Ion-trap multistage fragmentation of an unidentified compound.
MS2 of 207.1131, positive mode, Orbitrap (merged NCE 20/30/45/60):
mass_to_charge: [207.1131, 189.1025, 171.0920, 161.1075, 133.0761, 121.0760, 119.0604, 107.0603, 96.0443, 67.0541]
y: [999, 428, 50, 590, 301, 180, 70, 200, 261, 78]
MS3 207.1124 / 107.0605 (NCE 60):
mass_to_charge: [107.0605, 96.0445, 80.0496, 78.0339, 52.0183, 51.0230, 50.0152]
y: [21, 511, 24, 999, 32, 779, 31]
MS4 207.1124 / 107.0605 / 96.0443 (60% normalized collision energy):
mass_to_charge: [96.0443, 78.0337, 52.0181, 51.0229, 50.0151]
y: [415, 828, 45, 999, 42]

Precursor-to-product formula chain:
C11H15N2O2+, minus C5H8O2 gives C6H7N2+
Adduct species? [M+H]+
Candidate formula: C11H14N2O2
Resolved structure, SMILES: O=C(O)C1CCCN(c2ccccn2)C1
